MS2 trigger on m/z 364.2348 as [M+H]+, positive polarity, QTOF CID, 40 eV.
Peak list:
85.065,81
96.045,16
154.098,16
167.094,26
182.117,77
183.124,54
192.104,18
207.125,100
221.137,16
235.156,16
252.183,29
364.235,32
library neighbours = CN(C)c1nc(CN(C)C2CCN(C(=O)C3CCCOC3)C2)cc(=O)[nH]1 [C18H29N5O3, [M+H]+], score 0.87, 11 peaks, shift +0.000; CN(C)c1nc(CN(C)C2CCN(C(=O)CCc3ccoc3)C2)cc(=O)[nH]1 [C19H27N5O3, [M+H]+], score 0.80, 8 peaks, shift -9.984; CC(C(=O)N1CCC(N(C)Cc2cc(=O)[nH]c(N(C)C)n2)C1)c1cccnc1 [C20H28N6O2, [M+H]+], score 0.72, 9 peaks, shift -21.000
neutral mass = 363.2270
candidate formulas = C18H29N5O3 (+1.3 ppm), C17H33NO7 (+5.0 ppm), C16H28F3N5O (+8.1 ppm), C15H30F5N3O (-9.3 ppm); 19 CHNOPSFCl formulas within 10 ppm
formula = C18H29N5O3
smiles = CC1CCC(C(=O)N2CCC(N(C)Cc3cc(=O)[nH]c(N(C)C)n3)C2)O1
